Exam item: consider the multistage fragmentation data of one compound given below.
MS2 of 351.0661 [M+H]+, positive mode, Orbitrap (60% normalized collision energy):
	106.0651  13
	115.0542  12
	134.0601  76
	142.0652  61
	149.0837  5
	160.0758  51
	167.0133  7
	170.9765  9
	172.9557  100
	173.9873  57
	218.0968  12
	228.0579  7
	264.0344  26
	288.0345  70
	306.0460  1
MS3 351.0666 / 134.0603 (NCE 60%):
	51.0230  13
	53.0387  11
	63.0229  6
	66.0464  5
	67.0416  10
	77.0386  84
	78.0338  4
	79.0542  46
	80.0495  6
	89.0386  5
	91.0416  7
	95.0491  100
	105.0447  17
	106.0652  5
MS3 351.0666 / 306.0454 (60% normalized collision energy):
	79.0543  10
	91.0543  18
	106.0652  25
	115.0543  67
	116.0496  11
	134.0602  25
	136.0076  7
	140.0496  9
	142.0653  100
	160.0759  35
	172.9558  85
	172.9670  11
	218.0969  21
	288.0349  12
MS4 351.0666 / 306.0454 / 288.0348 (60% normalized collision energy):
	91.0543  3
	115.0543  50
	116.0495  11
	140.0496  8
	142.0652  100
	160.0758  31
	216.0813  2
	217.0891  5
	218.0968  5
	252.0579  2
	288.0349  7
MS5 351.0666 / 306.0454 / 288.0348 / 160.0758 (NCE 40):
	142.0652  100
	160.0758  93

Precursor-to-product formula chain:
C17H17Cl2N2O2+, minus C9H9Cl2NO gives C8H8NO+
C17H17Cl2N2O2+, minus CH3NO gives C16H14Cl2NO+, minus H2O gives C16H12Cl2N+
Write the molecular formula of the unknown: C17H16Cl2N2O2. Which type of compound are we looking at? Organooxygen compounds / Carbonyl compounds. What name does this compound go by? loviride. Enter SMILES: CC(=O)c1ccc(C)cc1NC(C(N)=O)c1c(Cl)cccc1Cl.
